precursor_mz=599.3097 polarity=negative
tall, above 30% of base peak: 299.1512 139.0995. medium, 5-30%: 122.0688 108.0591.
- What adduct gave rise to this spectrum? [2M-H]-
- What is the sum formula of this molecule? C16H20N4O2
- List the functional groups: amide, benzene ring
- Canonical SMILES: CCC(NC(=O)C1CCOc2ccccc21)c1nc(C)n[nH]1
- Instrument: Bruker timsTOF Pro 2
- Energy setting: stepped 20/40/60 eV
- Collision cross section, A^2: 246.2
